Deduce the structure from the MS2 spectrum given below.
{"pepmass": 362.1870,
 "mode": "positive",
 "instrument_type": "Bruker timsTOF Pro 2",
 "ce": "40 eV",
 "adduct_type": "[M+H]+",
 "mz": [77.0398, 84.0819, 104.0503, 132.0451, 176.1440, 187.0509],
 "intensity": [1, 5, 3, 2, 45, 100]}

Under [M+H]+, neutral M equals 362.1870 - 1.0073 = 361.1797 Da.
Accurate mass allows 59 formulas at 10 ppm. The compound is C22H23N3O2 (+1.9 ppm, 13 rings plus double bonds).
Reading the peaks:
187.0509 C10H7N2O2+, loss of C12H17N
176.1440 C12H18N+, loss of C10H6N2O2
84.0819 C5H10N+, loss of C17H14N2O2; tetrahydropyridinium (piperidine type)
Formula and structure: C22H23N3O2; Cc1ccccc1C1CCN(C(=O)c2nn(-c3ccccc3)cc2O)CC1
